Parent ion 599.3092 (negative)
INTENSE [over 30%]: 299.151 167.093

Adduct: [2M-H]-
Neutral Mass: 300.1586
Formula: C16H20N4O2
Fragments: 299.151 C16H19N4O2-; 167.093 C7H11N4O-
Rdbe: 9
Smiles: O=C(CCc1ccccc1)N1CCC(c2nc(=O)[nH][nH]2)CC1
Instrument: Bruker timsTOF Pro 2
Collision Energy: stepped 20/40/60 eV
Ccs: 266.2
